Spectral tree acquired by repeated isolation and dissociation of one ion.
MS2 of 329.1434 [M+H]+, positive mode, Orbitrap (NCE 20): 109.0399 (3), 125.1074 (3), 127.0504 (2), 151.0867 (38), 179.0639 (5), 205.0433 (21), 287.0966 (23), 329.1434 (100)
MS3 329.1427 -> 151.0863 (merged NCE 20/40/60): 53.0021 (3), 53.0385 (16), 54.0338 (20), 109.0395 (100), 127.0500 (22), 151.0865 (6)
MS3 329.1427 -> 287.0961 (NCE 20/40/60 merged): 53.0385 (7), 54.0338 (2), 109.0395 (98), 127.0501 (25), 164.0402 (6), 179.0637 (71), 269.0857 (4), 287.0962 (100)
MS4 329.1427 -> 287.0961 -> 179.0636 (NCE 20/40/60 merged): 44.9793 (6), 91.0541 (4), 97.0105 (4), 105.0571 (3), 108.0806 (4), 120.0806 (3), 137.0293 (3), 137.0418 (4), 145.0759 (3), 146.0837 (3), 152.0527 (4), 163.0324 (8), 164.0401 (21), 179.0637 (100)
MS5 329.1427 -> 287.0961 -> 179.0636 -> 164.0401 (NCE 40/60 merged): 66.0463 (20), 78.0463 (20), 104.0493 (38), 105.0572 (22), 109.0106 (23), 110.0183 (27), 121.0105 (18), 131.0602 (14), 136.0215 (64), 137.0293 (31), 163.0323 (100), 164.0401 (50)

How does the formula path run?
C17H21N4OS+ -(C9H10N2S)-> C8H11N2O+
C17H21N4OS+ -(C3H6)-> C14H15N4OS+ -(C5H4N2O)-> C9H11N2S+ -(CH3)-> C8H8N2S+
Deduce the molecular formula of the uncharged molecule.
C17H20N4OS
Molecular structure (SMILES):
Cc1cc(C(=O)Nc2nc3c(C)ccc(C)c3s2)n(C(C)C)n1
